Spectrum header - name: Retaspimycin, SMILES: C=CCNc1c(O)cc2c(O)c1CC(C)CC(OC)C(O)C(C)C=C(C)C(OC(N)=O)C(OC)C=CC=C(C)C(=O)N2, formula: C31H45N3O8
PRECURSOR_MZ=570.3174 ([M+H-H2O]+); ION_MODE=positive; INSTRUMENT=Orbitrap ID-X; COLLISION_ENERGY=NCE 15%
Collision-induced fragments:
**Tall, 30-100%** 468.262 477.276 [C29H37N2O4+] 486.274 509.303 [C30H41N2O5+]
**Medium, 5-30%** 260.128 436.238 445.249 459.267 [C29H35N2O3+] 570.320 [C31H44N3O7+]
